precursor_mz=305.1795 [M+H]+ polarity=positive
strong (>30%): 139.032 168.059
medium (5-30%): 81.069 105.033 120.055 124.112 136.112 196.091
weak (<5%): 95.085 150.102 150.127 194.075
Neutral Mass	304.1722
Candidate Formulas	C10H23F3N4O3 (0.0 ppm), C16H24N4S (+0.2 ppm), C15H26ClFN2O (+1.5 ppm), C15H28O4S (+4.6 ppm); 8 CHNOPSFCl formulas within 5 ppm
Formula	C16H24N4S
Precursor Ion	C16H25N4S+
Fragments	196.091 C9H14N3S+; 168.059 C7H10N3S+; 150.102 C8H12N3+; 139.032 C6H7N2S+; 136.112 C9H14N+; 124.112 C8H14N+; 120.055 C6H6N3+; 81.069 C6H9+
Smiles	CSc1nc(C)cc(N2CC(N3CC4CCCC4C3)C2)n1
Instrument	Orbitrap ID-X
Collision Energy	60% (normalized)
